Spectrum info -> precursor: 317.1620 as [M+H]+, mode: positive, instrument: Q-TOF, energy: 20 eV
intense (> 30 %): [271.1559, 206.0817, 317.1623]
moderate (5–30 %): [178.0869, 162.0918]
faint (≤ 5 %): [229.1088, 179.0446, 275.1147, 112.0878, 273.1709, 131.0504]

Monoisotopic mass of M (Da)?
316.1535
Ion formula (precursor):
C16H21N4O3+
Fragment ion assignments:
271.1559 C15H19N4O+; 229.1088 C12H13N4O+; 206.0817 C11H12NO3+; 178.0869 C10H12NO2+; 162.0918 C10H12NO+
Deduce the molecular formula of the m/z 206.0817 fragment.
C11H12NO3+
What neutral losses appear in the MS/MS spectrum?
CH2O2 (formic acid (or H2O + CO)) to 271.1559, C4H8O2 (C4H8O2) to 229.1088
Which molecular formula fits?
C16H20N4O3
RDBE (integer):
9
Substructure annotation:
carboxylic acid, tertiary amine, benzene ring
Structure, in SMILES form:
c12ccccc1OCCN(Cc1ncnn1C(C)C)C2C(=O)O
